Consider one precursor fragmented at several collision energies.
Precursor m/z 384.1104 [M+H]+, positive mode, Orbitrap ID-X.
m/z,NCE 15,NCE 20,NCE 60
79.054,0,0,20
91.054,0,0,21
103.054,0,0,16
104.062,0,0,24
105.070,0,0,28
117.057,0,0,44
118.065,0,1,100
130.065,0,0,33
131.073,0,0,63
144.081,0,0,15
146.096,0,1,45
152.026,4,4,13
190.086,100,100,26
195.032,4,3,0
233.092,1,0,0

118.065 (C8H8N+) becomes the base peak at high energy, while 190.086 (C11H12NO2+) holds that role at low energy.
Write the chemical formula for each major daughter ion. 190.086 C11H12NO2+, 152.026 C8H7ClN+, 146.096 C10H12N+, 144.081 C10H10N+, 131.073 C9H9N+, 130.065 C9H8N+, 118.065 C8H8N+, 117.057 C8H7N+
Molecular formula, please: C20H18ClN3O3
Structure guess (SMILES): CC(NC(=O)c1cc2cc(Cl)ccc2[nH]1)c1cccc(N2CCOC2=O)c1
